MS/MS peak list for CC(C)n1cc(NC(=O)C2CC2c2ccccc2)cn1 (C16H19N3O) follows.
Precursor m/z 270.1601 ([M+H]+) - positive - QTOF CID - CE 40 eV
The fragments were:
82.041   21 = C3H4N3+; 84.056   37 = C3H6N3+;
91.055   86 = C7H7+; 110.036   44 = C4H4N3O+;
115.055   186 = C9H7+; 117.071   624 = C9H9+;
122.073   23 = C6H8N3+; 127.055   999 = C10H7+;
145.066   518 = C10H9O+; 155.061   46;
228.114   54 = C13H14N3O+
CCS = 176.2
